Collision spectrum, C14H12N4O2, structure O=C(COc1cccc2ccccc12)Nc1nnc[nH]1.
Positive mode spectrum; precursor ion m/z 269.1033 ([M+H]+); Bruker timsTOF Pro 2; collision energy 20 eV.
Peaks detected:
84.0438 [0.299],
85.0515 [1.000],
97.0515 [0.283],
126.0540 [0.861],
157.0653 [0.556],
185.0597 [0.356],
251.0934 [0.269],
269.1039 [0.435]
